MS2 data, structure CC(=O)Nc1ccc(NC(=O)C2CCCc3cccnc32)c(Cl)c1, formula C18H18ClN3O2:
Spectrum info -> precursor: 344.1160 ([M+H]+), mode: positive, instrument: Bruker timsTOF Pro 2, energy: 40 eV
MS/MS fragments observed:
Dominant, > 30 % | 132.0813
Intermediate, 5–30 % | 117.0580 160.0760
Minor, ≤ 5 % | 130.0659
Collision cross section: 185.6
